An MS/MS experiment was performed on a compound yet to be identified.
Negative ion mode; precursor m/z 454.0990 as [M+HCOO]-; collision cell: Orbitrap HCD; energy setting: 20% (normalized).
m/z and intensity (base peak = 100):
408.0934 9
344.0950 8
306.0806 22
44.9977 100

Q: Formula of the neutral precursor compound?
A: C19H18ClF2N3O3
Q: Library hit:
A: Sitafloxacin
Q: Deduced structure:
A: C1CC12CN(c1c(F)cc3c(=O)c(C(=O)O)cn(C4CC4F)c3c1Cl)CC2N
